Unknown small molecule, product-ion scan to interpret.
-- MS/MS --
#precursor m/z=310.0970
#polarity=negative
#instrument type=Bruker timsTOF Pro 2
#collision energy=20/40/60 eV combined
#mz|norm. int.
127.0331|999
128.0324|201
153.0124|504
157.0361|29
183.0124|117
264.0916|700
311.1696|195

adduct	[M+HCOO]-
formula	C11H15N5OS
smiles	CCn1cc(NC(=O)NCc2csc(C)n2)cn1
